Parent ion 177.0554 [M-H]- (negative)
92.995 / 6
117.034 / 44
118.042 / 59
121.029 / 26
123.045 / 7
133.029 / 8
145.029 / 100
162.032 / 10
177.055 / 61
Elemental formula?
C10H10O3
Which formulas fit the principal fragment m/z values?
145.029 C9H5O2-, 118.042 C8H6O-, 117.034 C8H5O-
From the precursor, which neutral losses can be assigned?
CH4O (methanol) to 145.029
Class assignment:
Cinnamic acids and derivatives / Hydroxycinnamic acids and derivatives
Which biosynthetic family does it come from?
Shikimates and Phenylpropanoids / Phenylpropanoids (C6-C3)
Proper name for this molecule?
Methyl 4-hydroxycinnamate
In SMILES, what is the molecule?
COC(=O)C=Cc1ccc(O)cc1
MS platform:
Orbitrap ID-X
Energy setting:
NCE 30
